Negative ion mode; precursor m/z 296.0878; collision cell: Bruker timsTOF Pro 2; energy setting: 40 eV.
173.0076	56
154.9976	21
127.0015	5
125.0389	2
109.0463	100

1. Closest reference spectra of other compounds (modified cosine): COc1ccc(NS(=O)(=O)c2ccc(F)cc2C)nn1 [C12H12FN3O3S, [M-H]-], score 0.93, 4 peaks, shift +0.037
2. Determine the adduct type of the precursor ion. [M-H]-
3. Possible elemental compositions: C21H12FN (-1.0 ppm), C13H16FN3O2S (+1.2 ppm), C8H17ClFN7S (+4.1 ppm); 34 CHNOPSFCl formulas within 10 ppm
4. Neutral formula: C13H16FN3O2S
5. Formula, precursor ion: C13H15FN3O2S-
6. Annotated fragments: 173.0076 C7H6FO2S-; 154.9976 C7H4FOS-; 109.0463 C7H6F-
7. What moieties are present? sulfonamide; benzene ring; pyrazole; aryl fluoride
8. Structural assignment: Cc1cc(F)ccc1S(=O)(=O)Nc1c(C)nn(C)c1C
